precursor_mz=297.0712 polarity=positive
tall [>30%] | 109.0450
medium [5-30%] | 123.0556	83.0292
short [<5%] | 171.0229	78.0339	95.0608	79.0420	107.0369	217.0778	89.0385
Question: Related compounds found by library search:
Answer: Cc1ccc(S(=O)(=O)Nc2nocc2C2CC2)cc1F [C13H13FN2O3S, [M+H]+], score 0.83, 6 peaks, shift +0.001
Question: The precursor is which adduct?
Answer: [M+H]+
Question: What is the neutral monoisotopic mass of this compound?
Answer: 296.0631
Question: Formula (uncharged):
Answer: C13H13FN2O3S
Question: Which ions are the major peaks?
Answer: 123.0556 C6H7N2O+; 109.0450 C7H6F+
Question: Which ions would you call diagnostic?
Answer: 109.0450 = fluorobenzyl
Question: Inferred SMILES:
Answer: COc1cccnc1NS(=O)(=O)Cc1cccc(F)c1
Question: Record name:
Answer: 1-(3-fluorophenyl)-N-(3-methoxypyridin-2-yl)methanesulfonamide
Question: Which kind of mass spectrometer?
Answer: Bruker timsTOF Pro 2
Question: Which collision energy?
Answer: 40 eV
Question: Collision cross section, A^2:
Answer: 156.2
